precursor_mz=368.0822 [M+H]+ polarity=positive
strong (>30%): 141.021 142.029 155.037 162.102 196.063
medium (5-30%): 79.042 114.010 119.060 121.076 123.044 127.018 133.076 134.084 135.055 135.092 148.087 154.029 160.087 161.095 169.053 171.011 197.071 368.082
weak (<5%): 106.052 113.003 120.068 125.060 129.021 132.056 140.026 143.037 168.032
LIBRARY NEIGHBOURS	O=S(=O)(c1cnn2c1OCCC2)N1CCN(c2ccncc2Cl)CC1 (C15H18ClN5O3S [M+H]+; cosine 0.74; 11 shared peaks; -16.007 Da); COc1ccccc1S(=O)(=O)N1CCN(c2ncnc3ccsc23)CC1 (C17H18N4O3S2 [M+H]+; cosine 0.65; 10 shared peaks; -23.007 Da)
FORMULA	C16H18ClN3O3S
SMILES	COc1ccc(S(=O)(=O)N2CCN(c3ccncc3Cl)CC2)cc1
INSTRUMENT	Orbitrap ID-X
COLLISION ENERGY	45% (normalized)
